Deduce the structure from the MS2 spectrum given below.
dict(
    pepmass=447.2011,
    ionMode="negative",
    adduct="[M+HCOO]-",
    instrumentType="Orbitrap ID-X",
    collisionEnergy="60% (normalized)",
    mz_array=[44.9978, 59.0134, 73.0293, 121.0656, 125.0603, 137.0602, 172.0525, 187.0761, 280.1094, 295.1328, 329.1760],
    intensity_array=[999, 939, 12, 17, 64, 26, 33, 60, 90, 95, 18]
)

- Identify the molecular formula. C23H30O6
- Into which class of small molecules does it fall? Lipids and lipid-like molecules > Steroids and steroid derivatives > Pregnane steroids
- Natural-product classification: Terpenoids > Steroids > Pregnane steroids
- Please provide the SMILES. CC(=O)OCC(=O)C1(O)CCC2C3CCC4=CC(=O)C=CC4(C)C3C(O)CC21C
- Library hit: prednisolone acetate
